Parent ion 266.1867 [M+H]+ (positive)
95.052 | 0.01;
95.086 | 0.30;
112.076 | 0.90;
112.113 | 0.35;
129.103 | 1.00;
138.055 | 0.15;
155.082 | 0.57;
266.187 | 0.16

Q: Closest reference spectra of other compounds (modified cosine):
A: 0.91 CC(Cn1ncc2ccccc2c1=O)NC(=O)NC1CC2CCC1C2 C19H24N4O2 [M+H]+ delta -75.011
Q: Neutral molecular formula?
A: C14H23N3O2
Q: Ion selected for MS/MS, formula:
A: C14H24N3O2+
Q: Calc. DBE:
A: 5
Q: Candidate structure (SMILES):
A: NC(=O)C1CCC(NC(=O)NC2CC3CCCC32)C1
Q: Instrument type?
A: Bruker timsTOF Pro 2
Q: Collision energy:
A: 20 eV
Q: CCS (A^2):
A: 164.6
